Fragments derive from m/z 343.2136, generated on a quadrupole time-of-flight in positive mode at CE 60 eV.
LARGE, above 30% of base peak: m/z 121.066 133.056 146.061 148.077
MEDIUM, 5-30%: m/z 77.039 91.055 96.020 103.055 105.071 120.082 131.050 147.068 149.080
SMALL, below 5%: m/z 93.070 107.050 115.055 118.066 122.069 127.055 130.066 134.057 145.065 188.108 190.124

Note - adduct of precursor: [M+H]+
Neutral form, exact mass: 342.2056
Formula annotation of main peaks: 148.077 C9H10NO+; 146.061 C9H8NO+; 131.050 C9H7O+; 121.066 C8H9O+; 120.082 C8H10N+; 105.071 C8H9+; 103.055 C8H7+; 96.020 C3H2N3O+
Elemental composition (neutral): C19H26N4O2
Q: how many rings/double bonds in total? 9
Resolved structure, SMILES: CCCOc1ccc2c(c1)CCN(C(=O)c1cn(C(C)(C)C)nn1)C2
